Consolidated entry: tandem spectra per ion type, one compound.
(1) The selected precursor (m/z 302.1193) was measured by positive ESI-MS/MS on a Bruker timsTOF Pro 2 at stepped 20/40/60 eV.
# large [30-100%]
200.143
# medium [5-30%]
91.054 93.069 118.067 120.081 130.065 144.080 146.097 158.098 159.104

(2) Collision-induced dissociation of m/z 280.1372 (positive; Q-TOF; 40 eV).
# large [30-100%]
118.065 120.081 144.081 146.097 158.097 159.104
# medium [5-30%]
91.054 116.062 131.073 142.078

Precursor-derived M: 279.1301 from 302.1193 as [M+Na]+, 279.1299 from 280.1372 as [M+H]+.
Identify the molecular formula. C15H21NO2S. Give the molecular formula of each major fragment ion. from the [M+Na]+ precursor, 200.143 C14H18N+, 159.104 C11H13N+, 144.080 C10H10N+, 130.065 C9H8N+, 120.081 C8H10N+. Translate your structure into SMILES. CS(=O)(=O)Cc1ccccc1NCC1CC2CC2C1.
